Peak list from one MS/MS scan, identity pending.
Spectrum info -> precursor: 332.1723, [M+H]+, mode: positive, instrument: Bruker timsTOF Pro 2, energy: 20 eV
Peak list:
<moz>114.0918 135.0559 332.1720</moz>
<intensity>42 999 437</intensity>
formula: C16H21N5O3
smiles: Cc1noc(C(NC(=O)Nc2cnccc2C)C2CCOCC2)n1
